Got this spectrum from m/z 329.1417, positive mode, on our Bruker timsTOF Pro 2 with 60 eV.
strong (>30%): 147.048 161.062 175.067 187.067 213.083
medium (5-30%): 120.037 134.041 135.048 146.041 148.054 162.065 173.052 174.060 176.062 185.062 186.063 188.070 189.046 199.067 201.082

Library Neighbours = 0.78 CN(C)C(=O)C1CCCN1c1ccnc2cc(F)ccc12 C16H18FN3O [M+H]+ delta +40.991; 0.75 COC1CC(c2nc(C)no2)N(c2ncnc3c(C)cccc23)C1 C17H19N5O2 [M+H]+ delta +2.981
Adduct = [M+H]+
Neutral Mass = 328.1336
Candidate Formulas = C11H25ClN4O3S (+2.5 ppm), C17H17FN4O2 (+2.6 ppm), C9H18F6N4O2 (+3.1 ppm), C12H20N6O3S (+8.1 ppm), C10H22FN4O5P (+9.9 ppm); 51 CHNOPSFCl formulas within 10 ppm
Formula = C17H17FN4O2
Precursor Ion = C17H18FN4O2+
Fragments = 213.083 C13H10FN2+; 187.067 C11H8FN2+; 175.067 C10H8FN2+; 174.060 C10H7FN2+; 147.048 C9H6FN+
Groups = methoxy; benzene ring; pyridine; pyrrolidine; aryl fluoride
Smiles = COC1CC(c2nnc(C)o2)N(c2ccnc3cc(F)ccc23)C1
